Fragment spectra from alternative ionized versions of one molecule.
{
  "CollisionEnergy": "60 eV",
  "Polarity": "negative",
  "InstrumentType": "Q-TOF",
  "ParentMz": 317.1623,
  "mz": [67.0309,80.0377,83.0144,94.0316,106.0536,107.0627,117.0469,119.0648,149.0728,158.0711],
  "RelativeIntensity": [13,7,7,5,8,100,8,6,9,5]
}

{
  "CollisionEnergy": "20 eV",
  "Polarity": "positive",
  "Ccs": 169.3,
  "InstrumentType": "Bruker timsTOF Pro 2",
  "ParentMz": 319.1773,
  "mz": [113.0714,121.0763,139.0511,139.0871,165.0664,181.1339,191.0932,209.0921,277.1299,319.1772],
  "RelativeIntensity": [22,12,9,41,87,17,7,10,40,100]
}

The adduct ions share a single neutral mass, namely 318.1696 from 317.1623 as [M-H]-; 318.1700 from 319.1773 as [M+H]+.
From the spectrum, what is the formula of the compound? C16H22N4O3. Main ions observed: from the [M+H]+ precursor, 277.1299 C13H17N4O3+; 181.1339 C10H17N2O+; 165.0664 C8H9N2O2+; 139.0871 C7H11N2O+; 113.0714 C5H9N2O+. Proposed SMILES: Cc1cc(CNC(=O)C2CCOC2c2ccnn2C(C)C)on1.
